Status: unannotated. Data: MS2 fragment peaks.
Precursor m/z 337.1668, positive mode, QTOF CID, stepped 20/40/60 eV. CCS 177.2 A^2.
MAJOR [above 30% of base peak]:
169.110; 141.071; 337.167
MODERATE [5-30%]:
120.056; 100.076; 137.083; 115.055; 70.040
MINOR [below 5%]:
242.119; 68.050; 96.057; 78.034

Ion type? [M+H]+. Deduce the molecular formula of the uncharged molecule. C19H20N4O2. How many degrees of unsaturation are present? 12. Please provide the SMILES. COC1CC(c2ncn[nH]2)N(C(=O)Cc2cccc3ccccc23)C1.
